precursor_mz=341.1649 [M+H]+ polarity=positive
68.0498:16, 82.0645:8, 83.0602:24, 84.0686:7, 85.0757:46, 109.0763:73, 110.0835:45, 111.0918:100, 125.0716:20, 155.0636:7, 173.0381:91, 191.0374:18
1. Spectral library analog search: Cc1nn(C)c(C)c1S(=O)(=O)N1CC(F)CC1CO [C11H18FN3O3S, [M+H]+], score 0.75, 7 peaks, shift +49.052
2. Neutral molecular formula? C15H24N4O3S
3. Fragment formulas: 173.0381 C6H9N2O2S+; 111.0918 C6H11N2+; 109.0763 C6H9N2+
4. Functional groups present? amide, sulfonamide, piperazine, pyrazole
5. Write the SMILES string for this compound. Cc1nn(C)c(C)c1S(=O)(=O)N1CCN(C(=O)C2CCC2)CC1
6. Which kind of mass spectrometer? Bruker timsTOF Pro 2
7. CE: 60 eV
8. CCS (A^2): 177.5
